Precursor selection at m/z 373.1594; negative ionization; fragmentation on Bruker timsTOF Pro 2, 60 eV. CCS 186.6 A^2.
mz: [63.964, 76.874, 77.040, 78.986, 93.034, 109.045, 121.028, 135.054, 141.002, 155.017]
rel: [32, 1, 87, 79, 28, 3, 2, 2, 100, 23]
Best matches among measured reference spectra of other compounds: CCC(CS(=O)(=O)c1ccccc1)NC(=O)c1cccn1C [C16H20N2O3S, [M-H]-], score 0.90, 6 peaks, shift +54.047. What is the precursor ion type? [M-H]-. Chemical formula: C20H26N2O3S. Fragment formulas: 141.002 C6H5O2S-, 78.986 CH3O2S-, 77.040 C6H5-. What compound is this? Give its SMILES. CCC(CS(=O)(=O)c1ccccc1)NC(=O)c1cccn1C1CCCC1.
